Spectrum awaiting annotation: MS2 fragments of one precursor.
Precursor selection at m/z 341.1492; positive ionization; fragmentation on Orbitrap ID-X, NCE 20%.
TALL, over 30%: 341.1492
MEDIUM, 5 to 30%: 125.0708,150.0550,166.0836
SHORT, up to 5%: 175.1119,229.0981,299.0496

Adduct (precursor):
[M+H]+
What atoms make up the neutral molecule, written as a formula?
C19H20N2O4
Does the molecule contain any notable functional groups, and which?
amide; benzene ring; pyridine
What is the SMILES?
CCc1cc(C(=O)Nc2ccc3c(c2)OC2(CCCC2)O3)cc(=O)[nH]1
